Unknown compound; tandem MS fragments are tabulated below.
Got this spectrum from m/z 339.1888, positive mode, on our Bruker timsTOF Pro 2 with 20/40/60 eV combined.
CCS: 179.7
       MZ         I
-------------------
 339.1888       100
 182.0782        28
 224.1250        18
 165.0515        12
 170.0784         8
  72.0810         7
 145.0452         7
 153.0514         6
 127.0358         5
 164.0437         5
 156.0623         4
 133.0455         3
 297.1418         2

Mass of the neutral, [M+H]+ basis: 339.1888 - 1.0073 = 338.1815 Da
Note: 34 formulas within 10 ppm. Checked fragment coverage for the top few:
C13H30N4O2S2 +1.5 ppm, 48%
C18H24F2N2O2 +2.8 ppm, 100%
C11H21F3N8O +7.3 ppm, 44%
C23H24F2 -9.1 ppm, 36%
C9H26N10S2 +9.4 ppm, 46%
Unlike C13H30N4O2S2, C18H24F2N2O2 can explain m/z 145.0452, namely as C10H6F+.
On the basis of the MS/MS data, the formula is C18H24F2N2O2 (+2.8 ppm; 7 rings and double bonds).
Product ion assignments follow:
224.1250 C13H16F2N+, loss of C5H9NO2
182.0782 C10H10F2N+, loss of C8H15NO2
170.0784 C9H10F2N+, loss of C9H15NO2
165.0515 C10H7F2+, loss of C8H18N2O2
72.0810 C4H10N+, loss of C14H15F2NO2
Cleaved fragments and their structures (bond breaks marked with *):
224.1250 *C1CCN(C(C)C)C1c1ccc(F)c(F)c1
72.0810 *CN(*)C(C)C
Structure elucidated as CC(C)N1CCC(NC(=O)C2CCOC2)C1c1ccc(F)c(F)c1; its formula is C18H24F2N2O2.
